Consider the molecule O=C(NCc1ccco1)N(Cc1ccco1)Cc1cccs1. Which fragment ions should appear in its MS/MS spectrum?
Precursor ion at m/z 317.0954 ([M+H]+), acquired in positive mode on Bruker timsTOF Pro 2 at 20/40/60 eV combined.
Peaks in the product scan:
* 81.033 | 754
* 97.011 | 999
* 99.006 | 51
* 110.060 | 132
* 126.038 | 118
Ion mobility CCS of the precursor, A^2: 167.2
